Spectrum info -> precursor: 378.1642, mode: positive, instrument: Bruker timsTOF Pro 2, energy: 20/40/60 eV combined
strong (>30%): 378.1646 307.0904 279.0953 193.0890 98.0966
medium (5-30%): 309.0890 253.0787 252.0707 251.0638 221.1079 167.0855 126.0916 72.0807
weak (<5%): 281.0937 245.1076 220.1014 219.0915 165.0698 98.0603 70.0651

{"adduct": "[M+H]+", "formula": "C22H23N3OS", "smiles": "CC(Sc1nc(-c2ccccc2)c(-c2ccccc2)[nH]1)C(=O)N1CCCC1", "name": "2-[(4,5-diphenyl-1H-imidazol-2-yl)sulfanyl]-1-(pyrrolidin-1-yl)propan-1-one"}
